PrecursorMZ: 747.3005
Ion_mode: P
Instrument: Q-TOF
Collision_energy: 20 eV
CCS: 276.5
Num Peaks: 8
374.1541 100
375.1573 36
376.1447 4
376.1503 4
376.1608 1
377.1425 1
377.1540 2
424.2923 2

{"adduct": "[2M+H]+", "formula": "C19H23N3O3S"}
